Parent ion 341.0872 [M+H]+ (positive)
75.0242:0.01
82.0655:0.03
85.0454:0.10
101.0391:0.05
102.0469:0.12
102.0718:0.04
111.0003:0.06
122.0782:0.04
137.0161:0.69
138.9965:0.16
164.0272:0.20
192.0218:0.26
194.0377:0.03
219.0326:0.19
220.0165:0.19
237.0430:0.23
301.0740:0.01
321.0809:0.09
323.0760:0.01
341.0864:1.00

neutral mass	340.0790
candidate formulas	C16H15ClF2N2O2 (+2.7 ppm), C20H12N4S (+4.9 ppm), C10H18FN4O4PS (+8.5 ppm); 101 CHNOPSFCl formulas within 10 ppm
formula	C16H15ClF2N2O2
fragments	321.0809 C16H15ClFN2O2+; 237.0430 C11H10ClN2O2+; 220.0165 C11H7ClNO2+; 102.0718 C5H9FN+; 85.0454 C5H6F+
neutral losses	FH (hydrogen fluoride) to 321.0809
groups	amide, benzene ring, aryl chloride
smiles	O=C(Cc1coc(-c2ccc(Cl)cc2)n1)NC1CCC(F)(F)C1
instrument	Bruker timsTOF Pro 2
collision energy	stepped 20/40/60 eV
ccs	181.4
